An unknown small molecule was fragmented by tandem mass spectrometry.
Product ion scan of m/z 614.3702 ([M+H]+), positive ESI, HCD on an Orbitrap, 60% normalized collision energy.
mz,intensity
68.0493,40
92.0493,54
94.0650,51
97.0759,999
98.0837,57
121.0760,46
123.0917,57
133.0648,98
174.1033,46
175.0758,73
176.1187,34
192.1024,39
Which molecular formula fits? C36H47N5O4
Library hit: indinavir
What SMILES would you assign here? CC(C)(C)NC(=O)C1CN(Cc2cccnc2)CCN1CC(O)CC(Cc1ccccc1)C(=O)NC1c2ccccc2CC1O
